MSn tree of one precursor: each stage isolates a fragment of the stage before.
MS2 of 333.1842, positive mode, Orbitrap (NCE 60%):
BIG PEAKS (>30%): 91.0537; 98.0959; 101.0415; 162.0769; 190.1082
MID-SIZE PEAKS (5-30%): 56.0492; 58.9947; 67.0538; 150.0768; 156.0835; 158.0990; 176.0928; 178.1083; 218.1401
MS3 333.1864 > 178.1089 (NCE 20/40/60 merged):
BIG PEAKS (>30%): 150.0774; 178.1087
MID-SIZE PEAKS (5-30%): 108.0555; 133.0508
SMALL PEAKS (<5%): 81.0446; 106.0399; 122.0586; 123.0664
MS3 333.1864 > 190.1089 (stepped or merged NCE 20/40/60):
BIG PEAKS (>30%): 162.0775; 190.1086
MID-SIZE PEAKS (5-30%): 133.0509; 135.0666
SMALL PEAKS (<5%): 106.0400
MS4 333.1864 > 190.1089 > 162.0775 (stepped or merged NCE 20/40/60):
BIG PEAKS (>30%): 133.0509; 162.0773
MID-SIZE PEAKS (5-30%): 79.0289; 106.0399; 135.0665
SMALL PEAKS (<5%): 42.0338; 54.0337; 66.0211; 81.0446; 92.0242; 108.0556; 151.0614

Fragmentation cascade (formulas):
C16H25N6S+ -(C8H13NS)-> C8H12N5+
C16H25N6S+ -(C7H13NS)-> C9H12N5+ -(C2H4)-> C7H8N5+
{"adduct": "[M+H]+", "formula": "C16H24N6S", "smiles": "C1CCN(C2CCSCC2)CCN1c1ncnc2c1ncn2C"}
